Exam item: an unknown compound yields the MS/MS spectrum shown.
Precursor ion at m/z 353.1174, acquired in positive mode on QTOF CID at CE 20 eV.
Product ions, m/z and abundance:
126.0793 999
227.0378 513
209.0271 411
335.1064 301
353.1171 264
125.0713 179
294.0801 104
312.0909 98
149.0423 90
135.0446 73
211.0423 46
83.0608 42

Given [M+H]+, one obtains M = 353.1174 - 1.0073 = 352.1101 Da.
Accurate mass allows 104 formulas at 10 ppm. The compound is C16H20N2O5S (+2.4 ppm, 8 rings plus double bonds).
Going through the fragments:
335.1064 C16H19N2O4S+, loss of water (H2O)
227.0378 C10H11O4S+, loss of C6H10N2O
211.0423 C10H11O3S+, loss of C6H10N2O2
209.0271 C10H9O3S+, loss of C6H12N2O2
149.0423 C9H9S+, loss of C7H12N2O5
126.0793 C6H10N2O+, loss of C10H11O4S
125.0713 C6H9N2O+, loss of C10H12O4S
Substructures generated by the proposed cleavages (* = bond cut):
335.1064 *C(=O)c1ccc(C(C)C)c(S(=O)(=O)N(C)c2c(C)noc2C)c1
227.0378 *S(=O)(=O)c1cc(C(=O)O)ccc1C(C)C
211.0423 *C(=O)c1ccc(C(C)C)c(S(*)(=O)=O)c1
209.0271 *C(=O)c1ccc(C(C)C)c(S(*)(=O)=O)c1
Result: 3-[(3,5-dimethyl-1,2-oxazol-4-yl)(methyl)sulfamoyl]-4-(propan-2-yl)benzoic acid | C16H20N2O5S | Cc1noc(C)c1N(C)S(=O)(=O)c1cc(C(=O)O)ccc1C(C)C
